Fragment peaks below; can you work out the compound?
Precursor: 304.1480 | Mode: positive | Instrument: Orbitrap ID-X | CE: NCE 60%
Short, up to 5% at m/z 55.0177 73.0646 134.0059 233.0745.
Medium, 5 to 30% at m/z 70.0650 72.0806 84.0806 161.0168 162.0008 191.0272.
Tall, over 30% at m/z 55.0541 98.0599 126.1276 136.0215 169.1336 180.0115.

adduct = [M+H]+
formula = C16H21N3OS
smiles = c1(C(=O)NCCCCN2CCCC2)nc2ccccc2s1
